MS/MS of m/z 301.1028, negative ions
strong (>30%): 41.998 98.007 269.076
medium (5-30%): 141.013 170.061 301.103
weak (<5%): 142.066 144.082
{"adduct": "[M-H]-", "formula": "C16H18N2O2S", "precursor_ion": "C16H17N2O2S-", "fragments": "269.076 C15H13N2OS-; 170.061 C11H8NO-; 141.013 C5H5N2OS-; 98.007 C4H4NS-; 41.998 CNO-", "diagnostic_ions": "41.998 = cyanate", "groups": "methoxy; urea; benzene ring; thiophene", "smiles": "COC1(CNC(=O)Nc2cccs2)Cc2ccccc2C1", "instrument": "Orbitrap ID-X", "collision_energy": "20% (normalized)"}
